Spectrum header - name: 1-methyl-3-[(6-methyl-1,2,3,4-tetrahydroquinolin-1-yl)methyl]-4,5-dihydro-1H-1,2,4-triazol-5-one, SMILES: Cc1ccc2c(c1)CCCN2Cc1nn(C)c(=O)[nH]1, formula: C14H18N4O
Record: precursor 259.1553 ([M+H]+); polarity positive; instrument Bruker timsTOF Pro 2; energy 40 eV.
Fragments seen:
large	146.0969, 147.1047
medium	131.0735, 132.0812
small	112.0511, 117.0579, 120.0813, 130.0658, 160.1128
CCS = 161.7
